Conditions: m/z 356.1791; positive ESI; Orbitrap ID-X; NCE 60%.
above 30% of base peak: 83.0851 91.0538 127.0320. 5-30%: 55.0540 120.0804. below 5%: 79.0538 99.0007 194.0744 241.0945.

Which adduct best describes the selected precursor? [M+H]+. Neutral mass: 355.1718. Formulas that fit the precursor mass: C20H25N3OS (0.0 ppm), C14H24F3N3O4 (-0.2 ppm), C17H23F2N3O3 (+3.0 ppm), C11H26ClN7O4 (-4.7 ppm); 23 CHNOPSFCl formulas within 5 ppm. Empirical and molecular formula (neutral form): C20H25N3OS. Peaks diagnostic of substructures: 91.0538 = benzyl/tropylium. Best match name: N-{5-BENZYL-4H,5H,6H,7H-[1,3]THIAZOLO[5,4-C]PYRIDIN-2-YL}CYCLOHEXANECARBOXAMIDE. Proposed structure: O=C(Nc1nc2c(s1)CN(Cc1ccccc1)CC2)C1CCCCC1.
